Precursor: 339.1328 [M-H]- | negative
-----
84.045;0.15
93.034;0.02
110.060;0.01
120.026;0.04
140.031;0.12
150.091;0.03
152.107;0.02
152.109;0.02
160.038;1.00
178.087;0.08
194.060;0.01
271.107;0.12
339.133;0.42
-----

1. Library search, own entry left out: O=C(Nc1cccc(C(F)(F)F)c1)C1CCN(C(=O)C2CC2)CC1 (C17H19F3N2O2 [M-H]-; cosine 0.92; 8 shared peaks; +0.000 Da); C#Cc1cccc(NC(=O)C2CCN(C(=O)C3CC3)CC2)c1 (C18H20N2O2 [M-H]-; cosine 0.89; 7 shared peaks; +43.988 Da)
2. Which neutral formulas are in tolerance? C17H19F3N2O2 (+0.6 ppm), C14H20F4N2O3 (-2.7 ppm), C11H21F5N2O4 (-6.1 ppm); 61 CHNOPSFCl formulas within 10 ppm
3. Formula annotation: C17H19F3N2O2
4. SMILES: c1(C(F)(F)F)ccccc1NC(=O)C1CCN(C(=O)C2CC2)CC1
5. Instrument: Bruker timsTOF Pro 2
6. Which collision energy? 40 eV
7. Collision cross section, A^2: 178.0
